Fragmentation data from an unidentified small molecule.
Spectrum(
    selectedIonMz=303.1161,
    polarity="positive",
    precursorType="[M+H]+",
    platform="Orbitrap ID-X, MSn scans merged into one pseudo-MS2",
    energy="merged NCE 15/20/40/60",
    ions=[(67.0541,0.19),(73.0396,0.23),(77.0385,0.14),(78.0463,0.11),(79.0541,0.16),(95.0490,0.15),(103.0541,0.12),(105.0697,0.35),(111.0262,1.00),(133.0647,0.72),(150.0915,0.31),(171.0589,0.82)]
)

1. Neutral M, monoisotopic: 302.1089
2. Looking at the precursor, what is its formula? C16H19N2O2S+
3. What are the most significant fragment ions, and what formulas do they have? 171.0589 C7H11N2OS+; 150.0915 C9H12NO+; 133.0647 C9H9O+; 111.0262 C6H7S+; 105.0697 C8H9+
4. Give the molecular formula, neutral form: C16H18N2O2S
5. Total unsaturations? 9
6. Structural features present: alcohol; urea; benzene ring; thiophene
7. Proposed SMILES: C(NC(=O)NC1c2ccccc2CC1O)c1ccc(C)s1
